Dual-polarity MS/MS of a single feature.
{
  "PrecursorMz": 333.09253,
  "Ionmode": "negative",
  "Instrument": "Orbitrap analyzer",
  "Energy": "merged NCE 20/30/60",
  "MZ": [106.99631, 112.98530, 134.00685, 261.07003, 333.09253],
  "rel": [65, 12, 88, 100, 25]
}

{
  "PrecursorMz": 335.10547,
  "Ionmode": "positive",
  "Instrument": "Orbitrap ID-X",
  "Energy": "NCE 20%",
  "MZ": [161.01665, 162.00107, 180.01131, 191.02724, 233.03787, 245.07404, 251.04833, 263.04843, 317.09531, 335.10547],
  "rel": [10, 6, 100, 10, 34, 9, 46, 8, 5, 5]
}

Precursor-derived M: 334.0998 from 333.09253 as [M-H]-, 334.0982 from 335.10547 as [M+H]+.
formula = C16H18N2O4S
fragments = from the [M-H]- precursor, 261.07003 C13H13N2O2S-; 134.00685 C7H4NS-
smiles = O=C(O)CCN(C(=O)c1cccc2scnc12)C1CCOCC1
